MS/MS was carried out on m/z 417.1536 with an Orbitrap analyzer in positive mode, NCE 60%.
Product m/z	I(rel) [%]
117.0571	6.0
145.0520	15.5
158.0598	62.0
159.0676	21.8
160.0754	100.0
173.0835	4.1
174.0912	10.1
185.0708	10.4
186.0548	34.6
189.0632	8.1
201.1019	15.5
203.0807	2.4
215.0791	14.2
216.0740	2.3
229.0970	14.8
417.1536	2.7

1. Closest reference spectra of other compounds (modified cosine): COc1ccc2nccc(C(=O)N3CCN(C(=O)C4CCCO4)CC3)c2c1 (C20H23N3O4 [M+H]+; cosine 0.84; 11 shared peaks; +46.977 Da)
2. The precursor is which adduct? [M+H]+
3. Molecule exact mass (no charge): 416.1460
4. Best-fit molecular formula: C21H19F3N4O2
5. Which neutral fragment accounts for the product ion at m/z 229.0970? C8H7F3N2
6. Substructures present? amide; methoxy; benzene ring; pyridine; piperazine; trifluoromethyl
7. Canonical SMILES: c1nc(N2CCN(C(=O)c3ccnc4ccc(OC)cc34)CC2)ccc1C(F)(F)F
